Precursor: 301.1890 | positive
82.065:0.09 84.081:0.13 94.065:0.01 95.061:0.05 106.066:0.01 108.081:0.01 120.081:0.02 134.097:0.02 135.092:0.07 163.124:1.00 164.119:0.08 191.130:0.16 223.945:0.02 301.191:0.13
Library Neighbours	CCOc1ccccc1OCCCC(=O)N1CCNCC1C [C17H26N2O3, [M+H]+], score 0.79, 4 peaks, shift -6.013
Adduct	[M+H]+
Neutral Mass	300.1811
Candidate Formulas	C16H23F3N2 (+1.3 ppm), C14H20N8 (+2.1 ppm), C13H24F4N2O (-2.5 ppm), C10H25FN4O5 (+2.7 ppm), C13H25ClN6 (-4.0 ppm); 7 CHNOPSFCl formulas within 5 ppm
Formula	C14H20N8
Fragments	191.130 C10H15N4+, 84.081 C5H10N+, 82.065 C5H8N+
Smiles	n1nn(C2CCN(Cc3nnnn3C3CC3)C2)cc1C1CC1
Instrument	Orbitrap ID-X
Collision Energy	NCE 15
